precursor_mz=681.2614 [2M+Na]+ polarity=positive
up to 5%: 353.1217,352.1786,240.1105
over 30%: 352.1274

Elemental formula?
C17H19N3O4
Key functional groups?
carboxylic acid, amide, benzene ring, pyrimidine
Putative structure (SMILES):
CC(C)N(Cc1nc2ccccc2c(=O)[nH]1)C(=O)C1CC1C(=O)O
MS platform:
Bruker timsTOF Pro 2
Which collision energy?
20 eV
Collision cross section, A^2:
287.6
